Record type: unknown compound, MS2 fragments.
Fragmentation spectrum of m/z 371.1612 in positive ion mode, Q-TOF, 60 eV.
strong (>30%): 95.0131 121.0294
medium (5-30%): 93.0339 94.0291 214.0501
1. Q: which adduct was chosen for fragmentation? [M+H]+
2. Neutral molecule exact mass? 370.1529
3. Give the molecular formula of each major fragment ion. 121.0294 C7H5O2+; 95.0131 C5H3O2+; 93.0339 C6H5O+
4. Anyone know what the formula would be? C20H22N2O5
5. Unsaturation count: 11
6. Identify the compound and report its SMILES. C(=O)(c1ccc(NC(=O)c2ccco2)cc1)N1CCCC(C(=O)OCC)C1
